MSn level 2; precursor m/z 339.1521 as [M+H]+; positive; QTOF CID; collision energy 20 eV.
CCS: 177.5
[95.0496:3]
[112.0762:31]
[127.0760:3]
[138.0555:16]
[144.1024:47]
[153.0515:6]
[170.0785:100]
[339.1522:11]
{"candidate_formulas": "C20H22N2OS (-1.4 ppm), C17H20F2N2O3 (+1.8 ppm), C14H24ClF5O (+3.7 ppm), C19H27ClOS (-6.8 ppm), C16H22N2O6 (-8.8 ppm); 50 CHNOPSFCl formulas within 10 ppm", "formula": "C17H20F2N2O3", "groups": "ester; methoxy; urea; benzene ring; aryl fluoride", "smiles": "Fc1cccc(F)c1C1CC1NC(=O)NC1CCC(C(=O)OC)C1", "name": "methyl (1S,3R)-3-({[(1R,2S)-2-(2,6-difluorophenyl)cyclopropyl]carbamoyl}amino)cyclopentane-1-carboxylate"}
